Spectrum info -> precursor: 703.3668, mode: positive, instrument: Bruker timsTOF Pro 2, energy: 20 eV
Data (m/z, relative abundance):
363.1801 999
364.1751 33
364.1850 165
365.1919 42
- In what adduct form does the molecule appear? [2M+Na]+
- What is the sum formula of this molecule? C19H24N4O2
- What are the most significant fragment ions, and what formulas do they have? 363.1801 C19H24N4NaO2+
- Calculate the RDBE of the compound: 10
